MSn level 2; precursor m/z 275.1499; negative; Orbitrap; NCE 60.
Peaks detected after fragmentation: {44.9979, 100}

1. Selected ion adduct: [M+HCOO]-
2. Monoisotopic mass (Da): 230.1518
3. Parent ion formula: C13H23O6-
4. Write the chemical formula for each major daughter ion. 44.9979 CHO2-
5. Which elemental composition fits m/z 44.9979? CHO2-
6. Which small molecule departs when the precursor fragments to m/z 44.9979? C12H22O4
7. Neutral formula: C12H22O4
8. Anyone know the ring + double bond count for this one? 2
9. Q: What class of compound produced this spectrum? Fatty Acyls / Fatty alcohols
10. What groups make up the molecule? lactone, alcohol
11. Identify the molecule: Virginiae butanolide A
12. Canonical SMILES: CC(C)CCCC(O)C1C(=O)OCC1CO
